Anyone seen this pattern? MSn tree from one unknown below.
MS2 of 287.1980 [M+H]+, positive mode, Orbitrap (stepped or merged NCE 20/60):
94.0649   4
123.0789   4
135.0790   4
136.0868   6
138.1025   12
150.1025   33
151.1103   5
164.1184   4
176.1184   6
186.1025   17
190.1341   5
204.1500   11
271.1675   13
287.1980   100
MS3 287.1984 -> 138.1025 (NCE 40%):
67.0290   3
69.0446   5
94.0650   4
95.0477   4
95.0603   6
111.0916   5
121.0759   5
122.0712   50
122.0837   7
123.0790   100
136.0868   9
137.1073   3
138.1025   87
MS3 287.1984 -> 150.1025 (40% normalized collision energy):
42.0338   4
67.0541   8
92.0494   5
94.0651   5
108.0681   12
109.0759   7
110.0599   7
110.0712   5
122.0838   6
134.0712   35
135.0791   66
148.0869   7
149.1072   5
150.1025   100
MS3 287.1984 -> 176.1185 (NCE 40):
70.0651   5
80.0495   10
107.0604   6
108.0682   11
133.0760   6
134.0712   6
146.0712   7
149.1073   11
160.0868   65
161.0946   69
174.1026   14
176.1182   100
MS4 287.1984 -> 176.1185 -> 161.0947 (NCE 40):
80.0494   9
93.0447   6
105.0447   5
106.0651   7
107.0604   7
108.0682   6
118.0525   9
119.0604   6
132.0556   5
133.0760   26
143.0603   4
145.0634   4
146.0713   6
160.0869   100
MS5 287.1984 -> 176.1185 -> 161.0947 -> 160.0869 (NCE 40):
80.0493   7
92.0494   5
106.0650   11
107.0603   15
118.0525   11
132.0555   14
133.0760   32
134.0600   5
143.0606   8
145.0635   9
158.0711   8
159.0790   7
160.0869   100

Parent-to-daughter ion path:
C15H23N6+ -(C8H11N3)-> C7H12N3+
C15H23N6+ -(C7H11N3)-> C8H12N3+
C15H23N6+ -(C5H9N3)-> C10H14N3+ -(CH3)-> C9H11N3+ -(H)-> C9H10N3+
formula: C15H22N6
smiles: Cc1nc(C2CCCN(c3cc(C(C)C)ncn3)C2)n[nH]1
